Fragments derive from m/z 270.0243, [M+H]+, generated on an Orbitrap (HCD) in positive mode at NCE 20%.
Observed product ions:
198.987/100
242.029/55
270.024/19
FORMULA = C10H12BrN3O
SMILES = c1cc(N2CCNC(=O)C2C)ncc1Br
